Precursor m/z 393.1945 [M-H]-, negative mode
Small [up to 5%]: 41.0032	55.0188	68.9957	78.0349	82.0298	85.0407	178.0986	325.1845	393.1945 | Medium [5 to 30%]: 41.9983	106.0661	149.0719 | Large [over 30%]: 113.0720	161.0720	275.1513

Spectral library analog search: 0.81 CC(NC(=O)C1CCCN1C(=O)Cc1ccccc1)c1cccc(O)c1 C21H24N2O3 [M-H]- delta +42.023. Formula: C22H26N4O3. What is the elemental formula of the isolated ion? C22H25N4O3-. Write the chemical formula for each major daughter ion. 275.1513 C14H19N4O2-, 161.0720 C9H9N2O-, 113.0720 C5H9N2O-. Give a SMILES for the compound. O=C(CCNC(=O)C1CCCN1C(=O)Cc1ccccc1)NCc1cccnc1. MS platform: Orbitrap ID-X, MSn scans merged into one pseudo-MS2. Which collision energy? stepped or merged NCE 20/30/40/60.
